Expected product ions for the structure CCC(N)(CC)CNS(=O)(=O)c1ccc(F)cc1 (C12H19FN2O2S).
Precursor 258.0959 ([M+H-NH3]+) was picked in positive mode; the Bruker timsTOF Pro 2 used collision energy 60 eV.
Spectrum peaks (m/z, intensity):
| m/z | rel. int. |
|---|---|
| 95.0292 | 100 |
| 75.0230 | 67 |
| 74.0152 | 32 |
| 73.0076 | 3 |
CCS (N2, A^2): 153.8
